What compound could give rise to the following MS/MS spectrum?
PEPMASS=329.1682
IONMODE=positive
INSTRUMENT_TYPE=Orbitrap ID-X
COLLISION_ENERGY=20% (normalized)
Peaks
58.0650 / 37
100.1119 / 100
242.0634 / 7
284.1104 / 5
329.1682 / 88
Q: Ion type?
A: [M+H]+
Q: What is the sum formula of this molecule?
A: C19H24N2OS
Q: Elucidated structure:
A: C(C(C)CN(C)C)N1c2ccccc2Sc2ccc(OC)cc21
Q: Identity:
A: Levomepromazine
